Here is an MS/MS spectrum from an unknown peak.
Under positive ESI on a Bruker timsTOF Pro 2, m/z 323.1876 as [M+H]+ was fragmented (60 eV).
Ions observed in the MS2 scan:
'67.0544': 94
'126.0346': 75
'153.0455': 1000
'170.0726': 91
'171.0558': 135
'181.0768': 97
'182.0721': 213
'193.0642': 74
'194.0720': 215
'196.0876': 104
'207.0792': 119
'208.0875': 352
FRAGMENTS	208.0875 C13H10N3+; 196.0876 C12H10N3+; 194.0720 C12H8N3+; 182.0721 C11H8N3+; 181.0768 C12H9N2+; 170.0726 C10H8N3+; 153.0455 C10H5N2+; 67.0544 C5H7+
FORMULA	C19H22N4O
RDBE	11
GROUPS	amide; aniline nitrogen; nitrile; benzene ring; pyridine; piperidine
SMILES	CCCNC(=O)C1CCCN(c2cc(C#N)c3ccccc3n2)C1
NAME	1-(4-cyanoquinolin-2-yl)-N-propylpiperidine-3-carboxamide
